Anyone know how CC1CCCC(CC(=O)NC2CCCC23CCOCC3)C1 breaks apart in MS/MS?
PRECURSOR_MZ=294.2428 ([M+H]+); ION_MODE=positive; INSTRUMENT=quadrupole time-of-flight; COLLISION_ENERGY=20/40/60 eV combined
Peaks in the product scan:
strong (>30%): 95.086 [C7H11+] 156.139 [C9H18NO+] 294.243 [C18H32NO2+]
medium (5-30%): 69.070 [C5H9+] 93.070 [C7H9+] 111.117 [C8H15+] 121.102 [C9H13+] 139.112 [C9H15O+]
Ion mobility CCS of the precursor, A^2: 174.7
